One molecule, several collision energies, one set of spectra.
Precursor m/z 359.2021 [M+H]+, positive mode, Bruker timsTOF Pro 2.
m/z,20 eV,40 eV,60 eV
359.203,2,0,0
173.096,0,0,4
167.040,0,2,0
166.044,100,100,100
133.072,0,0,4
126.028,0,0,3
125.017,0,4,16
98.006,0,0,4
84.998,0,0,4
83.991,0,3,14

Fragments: 166.044 C7H8N3S+
Formula: C18H26N6S
Smiles: Cc1nn2c(CN3CCCCCC3c3c(C)n[nH]c3C)c(C)nc2s1
